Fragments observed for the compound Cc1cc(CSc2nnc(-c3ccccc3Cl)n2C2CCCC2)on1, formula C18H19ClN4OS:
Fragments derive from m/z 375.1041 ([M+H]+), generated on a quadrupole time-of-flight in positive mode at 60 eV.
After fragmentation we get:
intense (>30%): 96.0445 [C5H6NO+],138.0108
moderate (5-30%): 119.0606 [C7H7N2+],137.0029,139.0090,210.9967,212.0040 [C8H7ClN3S+]
CCS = 180.7
